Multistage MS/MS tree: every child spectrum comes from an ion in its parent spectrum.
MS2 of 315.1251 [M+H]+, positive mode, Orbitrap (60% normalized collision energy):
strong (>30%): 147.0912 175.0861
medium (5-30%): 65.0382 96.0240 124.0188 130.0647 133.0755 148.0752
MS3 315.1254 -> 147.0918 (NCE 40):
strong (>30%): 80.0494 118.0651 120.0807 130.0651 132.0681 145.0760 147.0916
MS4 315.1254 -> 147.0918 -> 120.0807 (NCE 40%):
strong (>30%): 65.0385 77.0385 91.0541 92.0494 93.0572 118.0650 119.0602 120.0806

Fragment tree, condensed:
C16H16FN4O2+ -(C7H5FN2O2)-> C9H11N2+ -(CHN)-> C8H10N+
formula	C16H15FN4O2
name	5-fluoro-N-{[5-(2-oxopyrrolidin-1-yl)pyridin-3-yl]methyl}pyridine-3-carboxamide
smiles	C(NC(=O)c1cncc(F)c1)c1cncc(N2CCCC2=O)c1
